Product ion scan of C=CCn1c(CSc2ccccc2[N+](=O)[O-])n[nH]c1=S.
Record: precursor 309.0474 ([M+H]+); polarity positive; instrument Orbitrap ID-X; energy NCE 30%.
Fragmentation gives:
large, >30%: 154.0435 [C6H8N3S+], 155.0514, 170.9557. medium, 5-30%: 96.0683, 132.0228, 152.9451, 172.0543, 188.9664.
